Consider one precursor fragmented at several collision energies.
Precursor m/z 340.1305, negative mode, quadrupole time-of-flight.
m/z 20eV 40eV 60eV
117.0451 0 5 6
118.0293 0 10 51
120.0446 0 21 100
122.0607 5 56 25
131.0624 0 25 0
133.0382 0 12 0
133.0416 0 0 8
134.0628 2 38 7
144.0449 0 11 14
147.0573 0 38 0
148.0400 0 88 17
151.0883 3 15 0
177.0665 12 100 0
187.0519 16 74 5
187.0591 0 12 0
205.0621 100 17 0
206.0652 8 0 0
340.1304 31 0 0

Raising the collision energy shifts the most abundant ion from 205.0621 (C10H9N2O3-) to 120.0446 (C7H6NO-).
Determine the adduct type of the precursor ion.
[M-H]-
Empirical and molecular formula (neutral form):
C18H19N3O4
Write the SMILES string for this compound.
C1(=O)COc2ccccc2N1CC(=O)NCc1c(C)cc(C)[nH]c1=O
